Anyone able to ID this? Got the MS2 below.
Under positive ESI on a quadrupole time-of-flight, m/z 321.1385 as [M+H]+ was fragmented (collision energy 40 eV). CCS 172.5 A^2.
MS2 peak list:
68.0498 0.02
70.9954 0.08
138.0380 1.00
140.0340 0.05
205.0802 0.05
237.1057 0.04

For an [M+H]+ ion, the uncharged species has mass 321.1385 - 1.0073 = 320.1312 Da.
formula_candidates=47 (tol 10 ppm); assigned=C15H20N4O2S; error=+1.6 ppm; rdbe=8
MS2 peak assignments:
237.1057 C12H17N2OS+, loss of C3H4N2O
205.0802 C11H13N2S+, loss of C4H8N2O2
138.0380 C7H8NS+, loss of C8H13N3O2
Substructure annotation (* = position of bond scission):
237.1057 *C1CC(OC)CN1Cc1csc(C2CC2)n1
205.0802 *C1CC(*)N(Cc2csc(C3CC3)n2)C1
138.0380 *Cc1csc(C2CC2)n1
Compound: 5-[(2R,4R)-1-[(2-cyclopropyl-1,3-thiazol-4-yl)methyl]-4-methoxypyrrolidin-2-yl]-3-methyl-1,2,4-oxadiazole. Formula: C15H20N4O2S. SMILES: COC1CC(c2nc(C)no2)N(Cc2csc(C3CC3)n2)C1.
